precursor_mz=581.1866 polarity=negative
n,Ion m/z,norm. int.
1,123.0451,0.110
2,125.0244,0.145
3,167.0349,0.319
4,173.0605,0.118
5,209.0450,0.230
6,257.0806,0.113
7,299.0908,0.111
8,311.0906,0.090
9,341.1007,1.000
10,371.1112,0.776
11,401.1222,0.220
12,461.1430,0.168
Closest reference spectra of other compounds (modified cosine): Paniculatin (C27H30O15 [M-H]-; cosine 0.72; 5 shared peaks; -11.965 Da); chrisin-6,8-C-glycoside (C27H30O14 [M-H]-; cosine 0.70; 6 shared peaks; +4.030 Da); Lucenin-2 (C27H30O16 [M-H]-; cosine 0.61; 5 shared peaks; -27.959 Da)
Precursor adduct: [M-H]-
State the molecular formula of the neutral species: C27H34O14
Substructures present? ketone; phenol; alcohol; benzene ring
Resolved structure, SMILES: O=C(CCc1ccccc1)c1c(O)c(C2OC(CO)C(O)C(O)C2O)c(O)c(C2OC(CO)C(O)C(O)C2O)c1O
Instrument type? Orbitrap ID-X
Which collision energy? merged NCE 20/30/60
